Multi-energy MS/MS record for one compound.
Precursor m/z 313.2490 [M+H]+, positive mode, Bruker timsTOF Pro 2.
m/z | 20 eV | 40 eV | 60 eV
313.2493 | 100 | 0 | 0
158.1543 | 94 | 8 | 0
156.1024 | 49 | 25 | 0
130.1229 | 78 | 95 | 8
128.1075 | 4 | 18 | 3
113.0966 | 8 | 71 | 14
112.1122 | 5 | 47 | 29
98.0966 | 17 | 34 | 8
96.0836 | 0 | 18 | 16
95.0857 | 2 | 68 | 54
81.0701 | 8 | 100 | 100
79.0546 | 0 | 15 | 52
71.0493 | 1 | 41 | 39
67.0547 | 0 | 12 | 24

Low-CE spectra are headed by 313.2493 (C17H33N2O3+); high-CE spectra are headed by 81.0701 (C6H9+).
1. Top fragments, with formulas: 158.1543 C9H20NO+; 156.1024 C8H14NO2+; 130.1229 C7H16NO+; 128.1075 C7H14NO+; 113.0966 C7H13O+; 112.1122 C7H14N+; 98.0966 C6H12N+; 95.0857 C7H11+
2. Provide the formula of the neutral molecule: C17H32N2O3
3. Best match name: 2-ethyl-2-(hydroxymethyl)-N-[4-(propan-2-yloxy)cyclohexyl]pyrrolidine-1-carboxamide
4. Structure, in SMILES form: CCC1(CO)CCCN1C(=O)NC1CCC(OC(C)C)CC1
